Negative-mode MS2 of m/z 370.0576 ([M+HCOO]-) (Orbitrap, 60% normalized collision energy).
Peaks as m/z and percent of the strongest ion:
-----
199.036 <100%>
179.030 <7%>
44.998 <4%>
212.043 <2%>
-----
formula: C15H11ClF3N3
smiles: FC(F)(F)c1ccc2c(c1)nc(N)n2Cc1ccc(Cl)cc1
